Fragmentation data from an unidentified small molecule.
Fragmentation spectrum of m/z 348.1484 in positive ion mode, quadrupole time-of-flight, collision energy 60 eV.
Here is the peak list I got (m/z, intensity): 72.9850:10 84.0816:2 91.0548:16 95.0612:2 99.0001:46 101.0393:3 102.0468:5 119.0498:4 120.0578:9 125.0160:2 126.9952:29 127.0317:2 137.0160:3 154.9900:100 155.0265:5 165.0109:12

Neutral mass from [M+H]+: 348.1484 - 1.0073 = 347.1411 Da.
formula_candidates=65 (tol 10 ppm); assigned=C18H22ClN3O2; error=+3.1 ppm; rdbe=9
Fragment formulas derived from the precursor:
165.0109 C9H6ClO+, loss of C9H17N3O
154.9900 C7H4ClO2+, loss of C11H19N3
126.9952 C6H4ClO+, loss of C12H19N3O
99.0001 C5H4Cl+, loss of C13H19N3O2
91.0548 C7H7+, loss of C11H16ClN3O2
Identity: 1-(4-chloro-2-ethoxybenzoyl)-4-(1-methyl-1H-pyrazol-4-yl)piperidine, C18H22ClN3O2, structure CCOc1cc(Cl)ccc1C(=O)N1CCC(c2cnn(C)c2)CC1.
